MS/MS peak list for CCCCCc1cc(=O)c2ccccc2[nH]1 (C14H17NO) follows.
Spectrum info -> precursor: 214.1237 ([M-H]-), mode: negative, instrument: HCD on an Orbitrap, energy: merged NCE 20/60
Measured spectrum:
High (over 30%):
157.052 [C10H7NO-]	214.124 [C14H16NO-]
Mid (5 to 30%):
158.060 [C10H8NO-]
Low (up to 5%):
143.037 [C9H5NO-]	170.060 [C11H8NO-]
